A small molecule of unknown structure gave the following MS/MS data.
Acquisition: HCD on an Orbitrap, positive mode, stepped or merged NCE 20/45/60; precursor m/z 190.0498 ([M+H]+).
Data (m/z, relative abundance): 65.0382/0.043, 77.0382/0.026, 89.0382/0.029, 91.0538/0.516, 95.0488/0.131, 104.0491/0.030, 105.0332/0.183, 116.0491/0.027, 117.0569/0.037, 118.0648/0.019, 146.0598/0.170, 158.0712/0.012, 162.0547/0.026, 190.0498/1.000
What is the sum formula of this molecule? C10H7NO3. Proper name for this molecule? 2-phenyloxazole-5-carboxylic acid. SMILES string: O=C(O)c1cnc(-c2ccccc2)o1.
